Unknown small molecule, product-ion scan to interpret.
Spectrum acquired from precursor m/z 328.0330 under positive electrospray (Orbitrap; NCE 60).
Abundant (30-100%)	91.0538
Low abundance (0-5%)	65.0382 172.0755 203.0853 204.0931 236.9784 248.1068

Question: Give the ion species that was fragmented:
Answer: [M+H]+
Question: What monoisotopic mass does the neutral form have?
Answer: 327.0259
Question: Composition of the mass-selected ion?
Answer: C17H15BrNO+
Question: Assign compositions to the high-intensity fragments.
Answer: 236.9784 C10H8BrNO+; 203.0853 C16H11+; 91.0538 C7H7+
Question: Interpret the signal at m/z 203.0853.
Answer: C16H11+
Question: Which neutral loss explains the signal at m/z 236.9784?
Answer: C7H7
Question: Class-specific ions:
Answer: 91.0538 = benzyl/tropylium
Question: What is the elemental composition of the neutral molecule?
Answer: C17H14BrNO
Question: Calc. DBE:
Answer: 11
Question: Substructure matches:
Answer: aniline nitrogen, benzene ring, aryl bromide
Question: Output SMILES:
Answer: c1c(OCc2ccccc2)c(N)cc2ccc(Br)cc12
Question: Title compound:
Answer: 6-BROMO-3-(PHENYLMETHOXY)-2-NAPHTHALENAMINE
